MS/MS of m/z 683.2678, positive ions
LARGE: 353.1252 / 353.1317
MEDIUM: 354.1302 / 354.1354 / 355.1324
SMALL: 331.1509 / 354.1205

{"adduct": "[2M+Na]+", "neutral_mass": "330.1380", "formula": "C18H19FN2O3", "instrument": "Bruker timsTOF Pro 2", "collision_energy": "20 eV"}
